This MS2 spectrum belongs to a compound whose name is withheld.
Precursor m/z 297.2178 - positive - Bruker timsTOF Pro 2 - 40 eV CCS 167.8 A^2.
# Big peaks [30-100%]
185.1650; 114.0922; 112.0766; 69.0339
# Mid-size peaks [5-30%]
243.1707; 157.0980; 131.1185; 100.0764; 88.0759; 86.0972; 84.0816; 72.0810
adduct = [M+H]+
neutral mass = 296.2100
precursor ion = C16H29N2O3+
diagnostic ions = 100.0764 = methylene-morpholinium
formula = C16H28N2O3
smiles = CC1OCCC1C(=O)N(CC1CC1)CC1CN(C)CCO1
